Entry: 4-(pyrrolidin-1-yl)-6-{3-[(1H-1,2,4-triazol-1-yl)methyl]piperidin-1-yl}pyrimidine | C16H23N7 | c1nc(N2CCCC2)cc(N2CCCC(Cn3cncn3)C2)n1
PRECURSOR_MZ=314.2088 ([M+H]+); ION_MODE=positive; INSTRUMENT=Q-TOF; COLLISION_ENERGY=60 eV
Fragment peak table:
strong (>30%): 121.0769 177.1144 191.1297
medium (5-30%): 135.0683 189.1143 203.1297 217.1453
Ion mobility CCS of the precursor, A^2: 174.9
